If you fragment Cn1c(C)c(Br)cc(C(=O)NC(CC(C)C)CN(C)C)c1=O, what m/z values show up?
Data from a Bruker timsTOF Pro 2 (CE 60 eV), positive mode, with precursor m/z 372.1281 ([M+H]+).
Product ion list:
<peaks>
119.0606/11
120.0677/7
148.0637/12
169.9608/12
171.9763/6
211.9577/9
226.9819/100
227.9657/20
</peaks>
